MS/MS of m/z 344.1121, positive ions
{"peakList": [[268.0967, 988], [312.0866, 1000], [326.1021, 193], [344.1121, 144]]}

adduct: [M+H]+
neutral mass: 343.1056
candidate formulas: C10H18F5NO6 (-1.8 ppm), C12H26NO4PS2 (+2.1 ppm), C18H17NO6 (-2.2 ppm), C9H19FN5O6P (-2.5 ppm), C14H19ClFN5S (+4.2 ppm); 37 CHNOPSFCl formulas within 5 ppm
formula: C18H17NO6
neutral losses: H2O (water) to 326.1021, CH4O (methanol) to 312.0866
groups: carboxylic acid; ester; methoxy; benzene ring
smiles: COC(=O)c1cc(-c2cc3c(cc2C(=O)O)OCO3)n2c1CCCC2
name: 6-(1-(Methoxycarbonyl)-5,6,7,8-tetrahydroindolizin-3-yl)benzo[d][1,3]dioxole-5-carboxylic acid
instrument: Orbitrap ID-X
collision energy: NCE 20%
